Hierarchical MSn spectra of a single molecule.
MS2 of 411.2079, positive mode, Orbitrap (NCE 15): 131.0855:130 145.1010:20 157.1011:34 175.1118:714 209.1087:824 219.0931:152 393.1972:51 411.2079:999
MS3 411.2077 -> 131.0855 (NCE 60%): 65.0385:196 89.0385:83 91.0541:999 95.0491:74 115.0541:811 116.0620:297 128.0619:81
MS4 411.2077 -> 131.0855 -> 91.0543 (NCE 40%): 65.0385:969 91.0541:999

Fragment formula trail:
C24H28FN2O3+ -(C14H17FN2O3)-> C10H11+ -(C3H4)-> C7H7+
ADDUCT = [M+H]+
FORMULA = C24H27FN2O3
SMILES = Cc1ccccc1C1(C(=O)NC2CCCN(c3ccccc3F)C2=O)CCOCC1
